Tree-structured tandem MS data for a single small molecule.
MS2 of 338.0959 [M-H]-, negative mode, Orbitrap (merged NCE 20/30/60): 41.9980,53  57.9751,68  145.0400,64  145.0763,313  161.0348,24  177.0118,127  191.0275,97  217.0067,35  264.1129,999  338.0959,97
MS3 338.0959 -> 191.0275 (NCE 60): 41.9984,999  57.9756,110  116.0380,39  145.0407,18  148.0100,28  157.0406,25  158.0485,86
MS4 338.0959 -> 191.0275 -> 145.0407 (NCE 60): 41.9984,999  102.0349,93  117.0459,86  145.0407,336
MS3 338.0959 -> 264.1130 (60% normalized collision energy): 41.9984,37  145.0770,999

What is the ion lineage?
C18H16N3O2S- -(C9H9NO)-> C9H7N2OS- -(CH2S)-> C8H5N2O-
Molecular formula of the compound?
C18H17N3O2S
Top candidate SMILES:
Cc1cccc(C)c1NC(=O)CSc1nc(=O)c2ccccc2[nH]1
